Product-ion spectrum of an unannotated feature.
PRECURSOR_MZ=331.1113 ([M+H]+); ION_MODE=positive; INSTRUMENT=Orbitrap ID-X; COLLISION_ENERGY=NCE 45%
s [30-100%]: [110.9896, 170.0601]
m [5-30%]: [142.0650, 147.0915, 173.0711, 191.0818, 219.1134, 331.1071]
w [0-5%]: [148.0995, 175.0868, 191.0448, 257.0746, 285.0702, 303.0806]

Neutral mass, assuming [M+H]+: 331.1113 - 1.0073 = 330.1040 Da.
Formula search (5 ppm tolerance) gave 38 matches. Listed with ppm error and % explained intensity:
C8H20FN6O3PS +0.3 ppm, 100%
C17H18N2O3S +0.6 ppm, 100%
C11H19N6O2PS +3.8 ppm, 99%
Result: C17H18N2O3S (+0.6 ppm, RDBE 10). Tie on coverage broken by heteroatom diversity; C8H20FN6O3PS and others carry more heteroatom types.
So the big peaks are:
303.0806 C15H15N2O3S+, loss of ethylene (C2H4)
285.0702 C15H13N2O2S+, loss of ethanol (C2H6O)
219.1134 C12H15N2O2+, loss of C5H4OS
191.0818 C10H11N2O2+, loss of C7H8OS
173.0711 C10H9N2O+, loss of C7H10O2S
170.0601 C11H8NO+, loss of C6H11NO2S
147.0915 C9H11N2+, loss of C8H8O3S
142.0650 C10H8N+, loss of C7H11NO3S
110.9896 C5H3OS+, loss of C12H16N2O2
Likely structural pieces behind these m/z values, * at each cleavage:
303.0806 *OC(=O)Nc1ccc2c(c1)CCCN2C(=O)c1cccs1
285.0702 *C(=O)Nc1ccc2c(c1)CCCN2C(=O)c1cccs1
219.1134 *N1CCCc2cc(NC(=O)OCC)ccc21
191.0818 *OC(=O)Nc1ccc2c(c1)CCCN2*
Note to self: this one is c1csc(C(=O)N2CCCc3cc(NC(=O)OCC)ccc32)c1, C17H18N2O3S.
